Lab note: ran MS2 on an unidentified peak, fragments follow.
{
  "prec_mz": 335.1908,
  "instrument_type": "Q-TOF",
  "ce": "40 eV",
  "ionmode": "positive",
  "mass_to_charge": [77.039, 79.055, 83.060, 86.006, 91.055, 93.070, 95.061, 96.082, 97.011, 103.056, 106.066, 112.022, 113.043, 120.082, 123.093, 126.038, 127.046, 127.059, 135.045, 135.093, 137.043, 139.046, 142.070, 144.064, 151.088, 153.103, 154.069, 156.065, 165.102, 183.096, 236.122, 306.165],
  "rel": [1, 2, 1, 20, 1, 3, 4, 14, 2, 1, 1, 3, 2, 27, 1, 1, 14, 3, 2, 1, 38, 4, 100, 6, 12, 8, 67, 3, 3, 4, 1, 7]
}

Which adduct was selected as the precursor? [M+H]+
Neutral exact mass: 334.1827
Peak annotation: 154.069 C8H12NS+; 142.070 C7H12NS+; 137.043 C8H9S+
Give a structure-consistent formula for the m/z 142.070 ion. C7H12NS+
Write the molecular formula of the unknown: C17H26N4OS
Functional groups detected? secondary amine, pyrazole, thiazole
Identified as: [(2-tert-butyl-1,3-thiazol-5-yl)methyl]({[(2R,3S)-2-(1-methyl-1H-pyrazol-5-yl)oxolan-3-yl]methyl})amine
Elucidated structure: Cn1nccc1C1OCCC1CNCc1cnc(C(C)(C)C)s1
